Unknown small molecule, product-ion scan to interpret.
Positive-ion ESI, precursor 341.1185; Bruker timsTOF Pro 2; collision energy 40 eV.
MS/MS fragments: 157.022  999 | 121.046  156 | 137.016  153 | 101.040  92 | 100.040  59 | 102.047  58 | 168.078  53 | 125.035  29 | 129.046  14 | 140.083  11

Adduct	[M+H]+
Neutral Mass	340.1102
Precursor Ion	C15H19ClFN4O2+
Fragments	168.078 C7H10N3O2+, 157.022 C8H7ClF+, 121.046 C8H6F+
Formula	C15H18ClFN4O2
Rdbe	8
Groups	amide, aniline nitrogen, benzene ring, aryl fluoride, aryl chloride
Smiles	CC(NC(=O)CCc1nc(N(C)C)no1)c1ccc(F)cc1Cl
